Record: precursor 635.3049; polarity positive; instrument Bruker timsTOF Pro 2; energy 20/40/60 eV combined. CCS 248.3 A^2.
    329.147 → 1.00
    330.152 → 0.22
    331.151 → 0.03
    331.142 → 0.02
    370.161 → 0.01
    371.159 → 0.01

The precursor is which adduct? [2M+Na]+
Molecular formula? C16H22N2O4
Unsaturation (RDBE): 7
